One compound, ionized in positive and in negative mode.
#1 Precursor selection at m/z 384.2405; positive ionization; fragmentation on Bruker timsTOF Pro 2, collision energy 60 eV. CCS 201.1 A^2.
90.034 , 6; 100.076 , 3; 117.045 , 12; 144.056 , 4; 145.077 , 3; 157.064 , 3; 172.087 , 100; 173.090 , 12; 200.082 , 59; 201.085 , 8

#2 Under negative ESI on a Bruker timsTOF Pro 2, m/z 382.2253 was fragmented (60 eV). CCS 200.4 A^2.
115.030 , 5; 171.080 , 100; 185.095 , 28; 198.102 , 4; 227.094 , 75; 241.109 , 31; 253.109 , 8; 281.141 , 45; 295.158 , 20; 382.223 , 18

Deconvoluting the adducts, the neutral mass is 383.2332 from 384.2405 as [M+H]+; 383.2326 from 382.2253 as [M-H]-.
Q: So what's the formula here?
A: C21H29N5O2
Q: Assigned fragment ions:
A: from the [M+H]+ precursor, 200.082 C11H10N3O+; 172.087 C10H10N3+; 145.077 C9H9N2+; 144.056 C8H6N3+; 90.034 C6H4N+
Q: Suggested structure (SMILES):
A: c1cc(C(=O)N2CCCC(CN3CCOCC3)C2)ccc1-c1n[nH]c(CC)n1
